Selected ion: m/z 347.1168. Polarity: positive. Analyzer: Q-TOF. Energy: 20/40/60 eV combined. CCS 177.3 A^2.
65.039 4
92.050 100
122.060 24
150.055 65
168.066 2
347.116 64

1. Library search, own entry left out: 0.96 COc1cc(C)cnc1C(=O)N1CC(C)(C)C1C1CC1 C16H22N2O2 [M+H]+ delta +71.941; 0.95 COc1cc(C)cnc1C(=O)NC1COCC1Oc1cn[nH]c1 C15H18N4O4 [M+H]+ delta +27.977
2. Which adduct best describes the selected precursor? [M+H]+
3. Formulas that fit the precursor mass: C14H20F2N4S2 (-0.6 ppm), C18H19ClN2O3 (+3.2 ppm), C15H23Cl2F3O (+5.0 ppm); 91 CHNOPSFCl formulas within 10 ppm
4. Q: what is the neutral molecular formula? C18H19ClN2O3
5. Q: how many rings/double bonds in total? 10
6. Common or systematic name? 2-[3-(2-chlorophenoxy)pyrrolidine-1-carbonyl]-3-methoxy-5-methylpyridine
7. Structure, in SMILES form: COc1cc(C)cnc1C(=O)N1CCC(Oc2ccccc2Cl)C1
